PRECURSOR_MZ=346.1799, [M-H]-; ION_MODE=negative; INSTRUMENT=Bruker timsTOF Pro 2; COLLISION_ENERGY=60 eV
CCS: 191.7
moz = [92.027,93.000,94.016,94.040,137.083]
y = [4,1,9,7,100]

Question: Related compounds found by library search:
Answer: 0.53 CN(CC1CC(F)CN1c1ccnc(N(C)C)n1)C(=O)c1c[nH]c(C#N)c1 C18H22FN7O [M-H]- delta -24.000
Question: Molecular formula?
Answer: C16H22FN7O
Question: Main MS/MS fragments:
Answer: 137.083 C6H9N4-; 94.040 C4H4N3-
Question: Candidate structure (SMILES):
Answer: CN(CC1CC(F)CN1c1ccnc(N(C)C)n1)C(=O)c1cn[nH]c1
